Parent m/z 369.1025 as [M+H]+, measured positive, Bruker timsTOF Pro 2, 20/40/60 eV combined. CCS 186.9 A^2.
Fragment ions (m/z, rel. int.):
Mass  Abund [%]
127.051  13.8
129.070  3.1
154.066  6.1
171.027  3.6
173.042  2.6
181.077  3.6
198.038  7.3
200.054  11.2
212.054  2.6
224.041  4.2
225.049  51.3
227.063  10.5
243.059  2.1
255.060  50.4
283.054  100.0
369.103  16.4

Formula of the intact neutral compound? C18H16N4O3S
Give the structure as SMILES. Cc1ccc(-c2csc3ncnc(OCC(=O)N4CCNC4=O)c23)cc1
